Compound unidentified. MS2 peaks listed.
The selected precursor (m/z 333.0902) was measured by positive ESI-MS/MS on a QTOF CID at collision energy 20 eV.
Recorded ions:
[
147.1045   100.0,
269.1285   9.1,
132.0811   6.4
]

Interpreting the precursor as [M+H]+ gives M = 333.0902 - 1.0073, i.e. 332.0829 Da.
Within 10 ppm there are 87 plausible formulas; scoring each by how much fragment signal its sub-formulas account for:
C16H16N2O4S -0.5 ppm, 100%
C11H17ClN6O2S +2.1 ppm, 100%
C10H17N6O3PS +2.6 ppm, 100%
C13H17FN2O5S -3.9 ppm, 100%
C9H13FN8O3S +4.2 ppm, 100%
Candidate C16H16N2O4S preferred (-0.5 ppm, RDBE 10); candidates such as C11H17ClN6O2S achieve the same coverage only with more heteroatom kinds.
Key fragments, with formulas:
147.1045 C10H13N+, loss of C6H4NO4S
132.0811 C9H10N+, loss of C7H7NO4S
Rough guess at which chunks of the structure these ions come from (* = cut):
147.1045 *N1CCc2cc(CC)ccc21
132.0811 *Cc1ccc2c(c1)CCN2*
Record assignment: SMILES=CCc1ccc2c(c1)CCN2S(=O)(=O)c1cc(C(=O)O)ccn1; formula=C16H16N2O4S
